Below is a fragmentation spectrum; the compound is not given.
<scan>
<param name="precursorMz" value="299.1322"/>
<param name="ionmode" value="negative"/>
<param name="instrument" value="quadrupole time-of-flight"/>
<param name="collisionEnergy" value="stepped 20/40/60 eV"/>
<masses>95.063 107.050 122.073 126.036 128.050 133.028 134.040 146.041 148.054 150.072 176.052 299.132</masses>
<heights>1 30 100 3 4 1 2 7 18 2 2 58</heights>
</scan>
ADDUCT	[M-H]-
NEUTRAL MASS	300.1386
PRECURSOR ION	C16H16FN4O-
FRAGMENTS	148.054 C9H7FN-, 146.041 C9H5FN-, 128.050 C9H6N-, 122.073 C6H8N3-
FORMULA	C16H17FN4O
RDBE	10
GROUPS	urea; benzene ring; pyrimidine; aryl fluoride
SMILES	CCc1ncc(NC(=O)N2CCc3ccc(F)cc3C2)cn1
